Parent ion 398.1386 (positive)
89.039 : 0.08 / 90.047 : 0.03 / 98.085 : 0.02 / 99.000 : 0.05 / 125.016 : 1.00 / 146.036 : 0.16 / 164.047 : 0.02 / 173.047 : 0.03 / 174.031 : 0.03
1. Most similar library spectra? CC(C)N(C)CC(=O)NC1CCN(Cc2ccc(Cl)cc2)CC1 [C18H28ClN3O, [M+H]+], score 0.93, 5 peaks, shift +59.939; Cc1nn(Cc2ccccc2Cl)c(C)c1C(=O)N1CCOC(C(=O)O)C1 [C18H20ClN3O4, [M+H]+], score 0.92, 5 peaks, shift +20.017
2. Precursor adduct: [M+H]+
3. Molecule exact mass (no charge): 397.1306
4. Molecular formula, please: C20H20ClN5O2
5. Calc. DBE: 13
6. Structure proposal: c1(C(=O)N2CCCN(Cc3ccc(Cl)cc3)CC2)cc2c(=O)[nH]cnc2cn1
7. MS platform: Bruker timsTOF Pro 2
8. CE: 60 eV
9. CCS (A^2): 194.9
